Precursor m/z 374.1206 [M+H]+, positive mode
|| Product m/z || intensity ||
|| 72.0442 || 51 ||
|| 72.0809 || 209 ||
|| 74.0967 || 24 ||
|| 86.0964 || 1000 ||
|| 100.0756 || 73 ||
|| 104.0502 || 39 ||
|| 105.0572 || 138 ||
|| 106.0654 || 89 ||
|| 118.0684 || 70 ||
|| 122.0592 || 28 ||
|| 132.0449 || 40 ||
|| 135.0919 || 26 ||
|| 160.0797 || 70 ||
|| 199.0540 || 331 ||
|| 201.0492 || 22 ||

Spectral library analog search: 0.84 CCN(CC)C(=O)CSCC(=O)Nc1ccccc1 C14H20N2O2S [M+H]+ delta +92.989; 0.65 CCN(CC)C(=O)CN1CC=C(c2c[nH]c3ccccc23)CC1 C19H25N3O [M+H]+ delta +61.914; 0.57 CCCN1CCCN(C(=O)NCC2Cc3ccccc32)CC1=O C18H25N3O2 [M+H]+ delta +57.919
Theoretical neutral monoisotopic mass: 373.1130
Formulas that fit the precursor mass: C15H23N3O4S2 (+0.9 ppm), C15H27Cl2FNO2P (-1.9 ppm), C20H20FNO3S (-3.9 ppm), C15H16ClN9O (-8.9 ppm), C16H13F2N7O2 (+9.2 ppm); 107 CHNOPSFCl formulas within 10 ppm
Elemental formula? C15H23N3O4S2
PRECURSOR_FORMULA: C15H24N3O4S2+
Product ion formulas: 199.0540 C8H11N2O2S+; 106.0654 C7H8N+; 105.0572 C7H7N+; 86.0964 C5H12N+; 72.0809 C4H10N+
Structure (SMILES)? CCN(CC)C(=O)CSCC(=O)Nc1ccc(S(=O)(=O)NC)cc1
Which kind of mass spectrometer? Bruker timsTOF Pro 2
Which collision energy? 60 eV
Collision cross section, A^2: 197.0
